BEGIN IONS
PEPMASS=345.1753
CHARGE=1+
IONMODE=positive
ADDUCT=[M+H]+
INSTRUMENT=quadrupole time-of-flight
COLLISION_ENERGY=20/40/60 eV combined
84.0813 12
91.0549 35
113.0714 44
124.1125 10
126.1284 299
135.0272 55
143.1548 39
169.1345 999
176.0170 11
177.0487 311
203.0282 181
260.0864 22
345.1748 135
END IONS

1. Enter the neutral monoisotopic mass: 344.1671
2. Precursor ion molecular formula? C18H25N4OS+
3. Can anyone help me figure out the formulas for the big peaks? 177.0487 C9H9N2S+; 169.1345 C9H17N2O+; 126.1284 C8H16N+
4. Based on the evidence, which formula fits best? C18H24N4OS
5. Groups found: tertiary amine, urea, benzene ring, piperidine, thiazole
6. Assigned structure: CC(CN1CCCCC1)NC(=O)Nc1nc(-c2ccccc2)cs1
7. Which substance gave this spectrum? 3-(4-phenyl-1,3-thiazol-2-yl)-1-[1-(piperidin-1-yl)propan-2-yl]urea
